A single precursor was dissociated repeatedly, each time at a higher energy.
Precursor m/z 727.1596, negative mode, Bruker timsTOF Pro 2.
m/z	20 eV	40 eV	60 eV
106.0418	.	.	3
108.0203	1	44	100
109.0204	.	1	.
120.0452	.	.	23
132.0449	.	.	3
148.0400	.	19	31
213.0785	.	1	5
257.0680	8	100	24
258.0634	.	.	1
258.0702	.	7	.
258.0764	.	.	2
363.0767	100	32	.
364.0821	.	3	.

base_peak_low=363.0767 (C15H15N4O5S-); base_peak_high=108.0203 (C4H2N3O-)
adduct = [2M-H]-
formula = C15H16N4O5S
name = N-[1-(2-methanesulfonylethyl)-1H-pyrazol-3-yl]-2-(2-oxo-2,3-dihydro-1,3-benzoxazol-3-yl)acetamide
smiles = CS(=O)(=O)CCn1ccc(NC(=O)Cn2c(=O)oc3ccccc32)n1
